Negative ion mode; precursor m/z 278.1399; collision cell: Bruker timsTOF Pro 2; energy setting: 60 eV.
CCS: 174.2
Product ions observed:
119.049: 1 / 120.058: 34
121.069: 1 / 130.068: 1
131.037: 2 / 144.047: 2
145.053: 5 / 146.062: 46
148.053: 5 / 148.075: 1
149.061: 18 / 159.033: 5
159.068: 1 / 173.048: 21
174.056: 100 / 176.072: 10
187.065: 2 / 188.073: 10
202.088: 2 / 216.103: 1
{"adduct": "[M-H]-", "precursor_ion": "C15H20NO4-", "fragments": "188.073 C11H10NO2-, 176.072 C10H10NO2-, 174.056 C10H8NO2-, 173.048 C10H7NO2-, 149.061 C9H9O2-, 148.053 C9H8O2-, 146.062 C9H8NO-, 120.058 C8H8O-", "formula": "C15H21NO4", "smiles": "CCCN(CC(=O)O)C(=O)c1cc(C)c(OC)c(C)c1"}
